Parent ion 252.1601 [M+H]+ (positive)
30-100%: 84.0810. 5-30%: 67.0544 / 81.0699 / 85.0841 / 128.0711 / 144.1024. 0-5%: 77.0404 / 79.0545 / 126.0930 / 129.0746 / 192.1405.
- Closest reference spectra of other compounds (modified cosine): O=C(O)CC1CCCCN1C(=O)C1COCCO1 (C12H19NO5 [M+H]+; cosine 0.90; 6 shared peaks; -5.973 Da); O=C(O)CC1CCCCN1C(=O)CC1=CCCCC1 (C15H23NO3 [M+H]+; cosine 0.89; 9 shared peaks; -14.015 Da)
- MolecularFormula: C14H21NO3
- Give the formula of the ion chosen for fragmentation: C14H22NO3+
- Fragment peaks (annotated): 144.1024 C7H14NO2+; 128.0711 C6H10NO2+; 84.0810 C5H10N+; 81.0699 C6H9+; 79.0545 C6H7+; 67.0544 C5H7+
- Anything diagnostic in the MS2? 84.0810 = tetrahydropyridinium (piperidine type)
- Assigned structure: C1=CC(CC(=O)N2CCCCC2CC(=O)O)CC1
- MS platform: Bruker timsTOF Pro 2
- CE: 40 eV
- CCS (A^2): 154.4
